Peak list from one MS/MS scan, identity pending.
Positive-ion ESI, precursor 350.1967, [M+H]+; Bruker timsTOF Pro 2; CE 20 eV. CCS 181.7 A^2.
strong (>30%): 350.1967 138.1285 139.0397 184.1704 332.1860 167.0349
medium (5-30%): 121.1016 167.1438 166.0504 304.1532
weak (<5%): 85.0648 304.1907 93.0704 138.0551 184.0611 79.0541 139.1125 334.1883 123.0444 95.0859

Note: [M+H]+ assumed; M = 350.1967 - 1.0073 = 349.1894 Da.
The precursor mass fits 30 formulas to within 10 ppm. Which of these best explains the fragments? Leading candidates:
C12H27N7O3S -0.5 ppm, 93%
C19H27NO5 +1.4 ppm, 99%
C17H29F2NO2S +2.1 ppm, 99%
C15H23N7O3 +9.1 ppm, 87%
Rather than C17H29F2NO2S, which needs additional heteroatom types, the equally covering C19H27NO5 is selected (+1.4 ppm, RDBE 7).
So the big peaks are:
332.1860 C19H26NO4+, loss of water (H2O)
184.1704 C11H22NO+, loss of C8H6O4
167.0349 C8H7O4+, loss of C11H21NO
139.0397 C7H7O3+, loss of C12H21NO2
138.1285 C9H16N+, loss of C10H12O5
Proposed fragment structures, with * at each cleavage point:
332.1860 *C(=O)Cc1occ(C)c1C(=O)NC1CC(OCC)C12CCCCC2
184.1704 *NC1CC(OCC)C12CCCCC2
167.0349 *C(=O)c1c(C)coc1CC(=O)O
139.0397 *c1c(C)coc1CC(=O)O
Final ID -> CCOC1CC(NC(=O)c2c(C)coc2CC(=O)O)C12CCCCC2 | C19H27NO5
